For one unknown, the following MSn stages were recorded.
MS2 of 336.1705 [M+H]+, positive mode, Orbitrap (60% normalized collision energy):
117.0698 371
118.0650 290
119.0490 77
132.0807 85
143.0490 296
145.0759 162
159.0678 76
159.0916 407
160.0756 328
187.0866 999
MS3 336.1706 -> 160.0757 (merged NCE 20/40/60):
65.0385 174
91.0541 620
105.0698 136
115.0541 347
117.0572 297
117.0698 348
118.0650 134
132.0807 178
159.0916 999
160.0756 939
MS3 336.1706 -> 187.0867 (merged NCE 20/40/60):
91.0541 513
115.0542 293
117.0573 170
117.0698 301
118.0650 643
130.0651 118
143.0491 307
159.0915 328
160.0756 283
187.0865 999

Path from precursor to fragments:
C20H22N3O2+ -(C10H12N2O)-> C10H10NO+
C20H22N3O2+ -(C9H11NO)-> C11H11N2O+
What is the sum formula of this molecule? C20H21N3O2. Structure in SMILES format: Cc1ccc(-c2cc(=O)n(CC(=O)Nc3ccc(C)c(C)c3)[nH]2)cc1. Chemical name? N-(3,4-DIMETHYLPHENYL)-2-[3-(4-METHYLPHENYL)-5-OXO-2,5-DIHYDRO-1H-PYRAZOL-1-YL]ACETAMIDE.
